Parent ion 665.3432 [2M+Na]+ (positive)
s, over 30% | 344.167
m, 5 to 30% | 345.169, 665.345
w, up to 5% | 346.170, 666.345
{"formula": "C16H21F2N5", "fragments": "344.167 C16H21F2N5Na+", "instrument": "Bruker timsTOF Pro 2", "collision_energy": "20 eV", "ccs": "284.7"}
